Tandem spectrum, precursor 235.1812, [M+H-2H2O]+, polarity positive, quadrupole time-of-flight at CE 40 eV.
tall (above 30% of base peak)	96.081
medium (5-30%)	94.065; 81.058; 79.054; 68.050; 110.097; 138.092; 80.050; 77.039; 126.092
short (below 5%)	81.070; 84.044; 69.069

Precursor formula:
C14H23N2O+
Annotated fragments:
96.081 C6H10N+, 94.065 C6H8N+, 81.058 C5H7N+
Determine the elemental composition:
C14H26N2O3
Q: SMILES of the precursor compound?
C1CCCCCN1C(C)C(=O)N(CCC)CC(=O)O
